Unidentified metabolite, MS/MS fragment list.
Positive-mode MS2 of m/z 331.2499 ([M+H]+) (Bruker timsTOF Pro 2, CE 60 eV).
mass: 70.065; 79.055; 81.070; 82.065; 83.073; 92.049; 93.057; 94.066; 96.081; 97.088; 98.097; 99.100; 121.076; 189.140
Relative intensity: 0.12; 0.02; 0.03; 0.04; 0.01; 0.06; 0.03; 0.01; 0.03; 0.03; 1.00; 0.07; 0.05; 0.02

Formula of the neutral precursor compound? C19H30N4O. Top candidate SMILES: CC1CN(Cc2ccccn2)CCC1NC(=O)C1(C)CCCCN1.
